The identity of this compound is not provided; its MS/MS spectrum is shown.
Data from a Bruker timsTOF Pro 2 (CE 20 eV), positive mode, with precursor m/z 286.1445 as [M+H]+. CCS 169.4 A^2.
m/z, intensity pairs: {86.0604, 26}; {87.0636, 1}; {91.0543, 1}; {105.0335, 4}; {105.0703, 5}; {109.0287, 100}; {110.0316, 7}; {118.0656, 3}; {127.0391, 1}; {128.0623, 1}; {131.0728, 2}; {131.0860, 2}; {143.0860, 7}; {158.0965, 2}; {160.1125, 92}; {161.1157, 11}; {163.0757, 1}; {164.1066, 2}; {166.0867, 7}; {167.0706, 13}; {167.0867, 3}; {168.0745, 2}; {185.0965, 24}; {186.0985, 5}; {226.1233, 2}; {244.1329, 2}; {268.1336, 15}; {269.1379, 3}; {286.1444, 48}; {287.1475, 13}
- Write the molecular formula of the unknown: C17H19NO3
- SMILES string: Cc1ccc(C(=O)N2CC(C)OC(c3ccccc3)C2)o1
